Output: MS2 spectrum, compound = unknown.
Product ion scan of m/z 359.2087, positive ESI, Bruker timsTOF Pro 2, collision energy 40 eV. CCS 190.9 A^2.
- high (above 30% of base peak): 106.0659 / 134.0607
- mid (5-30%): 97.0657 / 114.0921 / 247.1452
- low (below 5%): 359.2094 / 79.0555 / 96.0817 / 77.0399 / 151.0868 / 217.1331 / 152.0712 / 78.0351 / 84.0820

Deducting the [M+H]+ adduct from the precursor gives 359.2087 - 1.0073 = 358.2014 Da.
Candidates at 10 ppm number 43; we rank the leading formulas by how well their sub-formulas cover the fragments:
C16H27FN4O4 -0.6 ppm, 100%
C12H26N10OS +0.7 ppm, 100%
C17H31N2O4P -2.0 ppm, 100%
C19H26N4O3 +2.6 ppm, 100%
C24H26N2O -8.6 ppm, 100%
NOTE: C19H26N4O3 and C24H26N2O tie on coverage -> reporting C19H26N4O3 (+2.6 ppm, RDBE 9)
Fragment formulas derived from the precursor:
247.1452 C14H19N2O2+, loss of C5H8N2O
134.0607 C8H8NO+, loss of C11H19N3O2
114.0921 C6H12NO+, loss of C13H15N3O2
106.0659 C7H8N+, loss of C12H19N3O3
97.0657 C6H9O+, loss of C13H18N4O2
Taken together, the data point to CC(C)c1noc(C(NC(=O)CCc2ccncc2)C2CCOCC2)n1 (C19H26N4O3).
Closely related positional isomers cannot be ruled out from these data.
